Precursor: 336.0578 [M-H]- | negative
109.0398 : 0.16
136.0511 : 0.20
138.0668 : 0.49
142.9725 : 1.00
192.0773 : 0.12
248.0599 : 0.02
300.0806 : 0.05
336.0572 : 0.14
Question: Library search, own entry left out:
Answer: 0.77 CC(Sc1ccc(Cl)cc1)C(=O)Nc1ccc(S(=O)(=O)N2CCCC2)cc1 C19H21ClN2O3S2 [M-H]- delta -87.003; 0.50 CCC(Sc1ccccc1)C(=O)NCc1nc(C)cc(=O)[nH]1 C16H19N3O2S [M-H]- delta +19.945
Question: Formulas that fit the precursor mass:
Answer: C15H16ClN3O2S (-0.3 ppm), C17H14ClF2NO2 (-9.0 ppm), C8H16ClF3N5O2P (-9.3 ppm); 96 CHNOPSFCl formulas within 10 ppm
Question: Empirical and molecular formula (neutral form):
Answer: C15H16ClN3O2S
Question: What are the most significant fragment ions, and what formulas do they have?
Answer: 192.0773 C9H10N3O2-, 142.9725 C6H4ClS-, 138.0668 C6H8N3O-, 136.0511 C6H6N3O-, 109.0398 C5H5N2O-
Question: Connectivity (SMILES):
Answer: c1(CNC(=O)C(C)Sc2ccccc2Cl)nc(C)cc(=O)[nH]1
Question: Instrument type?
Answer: Bruker timsTOF Pro 2
Question: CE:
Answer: stepped 20/40/60 eV
Question: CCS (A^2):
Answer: 185.0
